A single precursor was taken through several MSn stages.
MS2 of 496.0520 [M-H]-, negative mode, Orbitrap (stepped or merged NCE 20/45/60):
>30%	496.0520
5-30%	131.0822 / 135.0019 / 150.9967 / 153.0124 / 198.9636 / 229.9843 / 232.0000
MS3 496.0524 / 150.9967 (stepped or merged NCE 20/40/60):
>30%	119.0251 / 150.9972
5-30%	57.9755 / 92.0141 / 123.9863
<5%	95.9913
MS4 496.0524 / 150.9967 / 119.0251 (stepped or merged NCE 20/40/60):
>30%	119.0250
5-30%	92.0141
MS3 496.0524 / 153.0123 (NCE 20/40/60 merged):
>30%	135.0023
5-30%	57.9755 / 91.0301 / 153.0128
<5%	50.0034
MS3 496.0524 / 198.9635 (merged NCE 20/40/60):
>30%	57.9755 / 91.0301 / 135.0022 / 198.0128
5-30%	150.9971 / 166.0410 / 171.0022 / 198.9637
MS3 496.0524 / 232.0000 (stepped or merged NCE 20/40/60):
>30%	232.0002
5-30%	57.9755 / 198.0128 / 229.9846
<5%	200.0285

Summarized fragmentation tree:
C17H18N7O5S3-, minus C11H15N5O4S2 gives C6H3N2OS-, minus S gives C6H3N2O-
C17H18N7O5S3-, minus C11H13N5O4S2 gives C6H5N2OS-
C17H18N7O5S3-, minus C11H15N5O3S gives C6H3N2O2S2-
Q: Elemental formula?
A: C17H19N7O5S3
Q: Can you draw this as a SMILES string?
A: NC(N)=NCCCC(NC(=O)c1sccc1NS(=O)(=O)c1cccc2nsnc12)C(=O)O
